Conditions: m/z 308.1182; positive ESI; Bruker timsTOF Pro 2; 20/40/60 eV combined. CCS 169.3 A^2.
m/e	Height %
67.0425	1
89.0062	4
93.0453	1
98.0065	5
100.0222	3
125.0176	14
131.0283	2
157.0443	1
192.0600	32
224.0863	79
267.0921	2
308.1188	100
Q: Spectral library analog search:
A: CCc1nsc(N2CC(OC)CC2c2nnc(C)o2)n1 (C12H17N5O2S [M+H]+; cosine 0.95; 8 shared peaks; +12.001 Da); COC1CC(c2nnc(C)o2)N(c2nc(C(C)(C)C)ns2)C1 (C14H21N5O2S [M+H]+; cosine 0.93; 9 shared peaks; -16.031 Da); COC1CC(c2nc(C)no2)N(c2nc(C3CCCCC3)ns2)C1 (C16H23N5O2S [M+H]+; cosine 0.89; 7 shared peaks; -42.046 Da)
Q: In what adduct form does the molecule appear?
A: [M+H]+
Q: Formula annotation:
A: C13H17N5O2S
Q: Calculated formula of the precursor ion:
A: C13H18N5O2S+
Q: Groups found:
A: methoxy, pyrrolidine
Q: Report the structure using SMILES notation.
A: n1sc(N2CC(OC)CC2c2nnc(C)o2)nc1C1CC1
